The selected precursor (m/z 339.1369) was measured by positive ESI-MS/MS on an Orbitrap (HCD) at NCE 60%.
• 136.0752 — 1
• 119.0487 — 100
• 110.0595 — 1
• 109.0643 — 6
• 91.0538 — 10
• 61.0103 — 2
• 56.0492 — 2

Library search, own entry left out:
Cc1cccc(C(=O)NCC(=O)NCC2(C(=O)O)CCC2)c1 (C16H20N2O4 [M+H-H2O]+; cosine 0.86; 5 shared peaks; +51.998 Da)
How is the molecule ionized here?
[M+H]+
Which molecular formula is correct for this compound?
C16H22N2O4S
MS2 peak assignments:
119.0487 C8H7O+; 91.0538 C7H7+
Molecular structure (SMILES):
CSCCC(NC(=O)CCNC(=O)c1ccc(C)cc1)C(=O)O
